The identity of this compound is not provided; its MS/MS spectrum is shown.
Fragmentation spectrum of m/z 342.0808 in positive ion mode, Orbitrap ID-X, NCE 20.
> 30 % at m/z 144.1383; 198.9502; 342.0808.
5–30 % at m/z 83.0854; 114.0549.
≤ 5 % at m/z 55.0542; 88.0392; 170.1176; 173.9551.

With [M+H]+ as the ion type, we get M = 342.0808 - 1.0073 = 341.0735.
The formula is C14H20BrN3O2 (-1.1 ppm, RDBE 6).
Given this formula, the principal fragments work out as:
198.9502 C6H4BrN2O+, loss of C8H17NO
144.1383 C8H18NO+, loss of C6H3BrN2O
114.0549 C5H8NO2+, loss of C9H13BrN2
83.0854 C6H11+, loss of C8H10BrN3O2
Pieces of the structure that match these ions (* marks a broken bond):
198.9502 *C(=O)Nc1ccncc1Br
144.1383 *N1CCOCC1CC(C)C
114.0549 *C(=O)N1CCOCC1*
83.0854 *CC(*)CC(C)C
Taken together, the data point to C1CN(C(=O)Nc2ccncc2Br)C(CC(C)C)CO1 (C14H20BrN3O2).
